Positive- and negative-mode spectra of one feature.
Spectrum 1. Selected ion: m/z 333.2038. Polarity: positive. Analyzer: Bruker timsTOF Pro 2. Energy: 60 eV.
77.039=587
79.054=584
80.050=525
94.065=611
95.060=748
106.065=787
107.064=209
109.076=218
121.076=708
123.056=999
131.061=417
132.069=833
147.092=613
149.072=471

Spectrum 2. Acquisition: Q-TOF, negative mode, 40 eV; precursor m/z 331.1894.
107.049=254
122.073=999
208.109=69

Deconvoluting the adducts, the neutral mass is 332.1965 from 333.2038 as [M+H]+; 332.1967 from 331.1894 as [M-H]-.
- From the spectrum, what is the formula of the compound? C16H24N6O2
- Which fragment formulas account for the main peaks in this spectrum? from the [M-H]- precursor, 208.109 C10H14N3O2-, 122.073 C6H8N3-
- Compound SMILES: CCc1nc(C(C)NC(=O)c2cn(C)nc2C2CCOCC2)n[nH]1
